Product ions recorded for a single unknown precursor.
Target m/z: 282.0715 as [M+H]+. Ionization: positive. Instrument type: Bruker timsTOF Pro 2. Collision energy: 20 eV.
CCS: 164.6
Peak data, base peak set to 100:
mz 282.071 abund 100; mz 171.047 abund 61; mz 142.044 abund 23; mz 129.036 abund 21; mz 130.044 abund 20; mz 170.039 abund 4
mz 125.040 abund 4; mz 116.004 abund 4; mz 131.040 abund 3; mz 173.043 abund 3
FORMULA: C12H12FN3O2S
SMILES: CCc1nnc(NC(=O)COc2ccc(F)cc2)s1
